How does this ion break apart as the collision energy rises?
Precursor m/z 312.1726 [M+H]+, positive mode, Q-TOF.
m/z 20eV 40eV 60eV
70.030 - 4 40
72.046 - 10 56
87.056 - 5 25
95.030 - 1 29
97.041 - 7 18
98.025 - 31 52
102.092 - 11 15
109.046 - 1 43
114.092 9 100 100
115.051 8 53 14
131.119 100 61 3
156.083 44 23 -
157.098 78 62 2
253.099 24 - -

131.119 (C6H15N2O+) rules the low-energy spectrum, and 114.092 (C6H12NO+) rules the high-energy one.
FRAGMENTS: 253.099 C12H14FN2O3+, 157.098 C7H13N2O2+, 156.083 C8H11FNO+, 131.119 C6H15N2O+, 115.051 C4H7N2O2+, 114.092 C6H12NO+, 109.046 C7H6F+, 102.092 C5H12NO+
FORMULA: C15H22FN3O3
SMILES: CC(C)NC(=O)CCNC(=O)NCCOc1cccc(F)c1
